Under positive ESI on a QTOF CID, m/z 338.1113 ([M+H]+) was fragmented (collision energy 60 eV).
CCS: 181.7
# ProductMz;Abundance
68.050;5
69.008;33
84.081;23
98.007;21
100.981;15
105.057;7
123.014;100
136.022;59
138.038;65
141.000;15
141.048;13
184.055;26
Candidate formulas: C14H19N5OS2 (+2.7 ppm), C9H19F4N5S2 (+6.6 ppm), C9H19F3N3O5P (+7.7 ppm); 72 CHNOPSFCl formulas within 10 ppm. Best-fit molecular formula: C14H19N5OS2. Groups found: urea, thiazole. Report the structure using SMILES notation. CCCCc1nnc(NC(=O)NC(c2nccs2)C2CC2)s1.
